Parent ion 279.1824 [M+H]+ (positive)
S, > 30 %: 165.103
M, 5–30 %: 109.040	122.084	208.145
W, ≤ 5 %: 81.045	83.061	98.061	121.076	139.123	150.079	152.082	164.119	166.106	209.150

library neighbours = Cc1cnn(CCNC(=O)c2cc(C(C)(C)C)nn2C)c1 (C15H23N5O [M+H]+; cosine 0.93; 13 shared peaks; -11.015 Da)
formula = C14H22N4O2
fragments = 208.145 C11H18N3O+; 165.103 C9H13N2O+; 152.082 C7H10N3O+; 122.084 C7H10N2+; 109.040 C5H5N2O+; 98.061 C5H8NO+
name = 3-tert-butyl-1-methyl-N-(1-methyl-2-oxopyrrolidin-3-yl)-1H-pyrazole-5-carboxamide
smiles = CN1CCC(NC(=O)c2cc(C(C)(C)C)nn2C)C1=O
instrument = Bruker timsTOF Pro 2
collision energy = 40 eV
ccs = 173.2
